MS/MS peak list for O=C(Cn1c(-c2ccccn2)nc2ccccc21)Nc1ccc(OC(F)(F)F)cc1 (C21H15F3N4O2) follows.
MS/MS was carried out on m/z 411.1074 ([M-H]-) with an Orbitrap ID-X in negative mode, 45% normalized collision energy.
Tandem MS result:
m/z 234.067   10.7, 208.087   84.9, 206.072   11.4, 194.072   100.0, 176.032   9.6, 84.990   13.7.
